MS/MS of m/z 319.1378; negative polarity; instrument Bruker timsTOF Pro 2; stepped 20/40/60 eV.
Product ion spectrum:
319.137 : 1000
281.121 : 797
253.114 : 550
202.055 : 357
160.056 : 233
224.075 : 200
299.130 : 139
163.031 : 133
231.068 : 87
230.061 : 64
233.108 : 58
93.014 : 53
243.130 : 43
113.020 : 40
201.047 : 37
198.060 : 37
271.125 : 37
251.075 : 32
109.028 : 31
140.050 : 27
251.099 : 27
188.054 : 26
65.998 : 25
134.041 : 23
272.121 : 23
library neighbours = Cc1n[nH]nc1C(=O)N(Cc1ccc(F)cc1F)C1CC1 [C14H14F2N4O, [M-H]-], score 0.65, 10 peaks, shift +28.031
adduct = [M-H]-
formula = C16H18F2N4O
fragments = 299.130 C16H16FN4O-; 281.121 C16H14FN4-; 231.068 C11H8FN4O-; 160.056 C10H7FN-; 93.014 C6H2F-
smiles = Cc1n[nH]nc1C(=O)N(Cc1cc(F)ccc1F)C1CCCC1
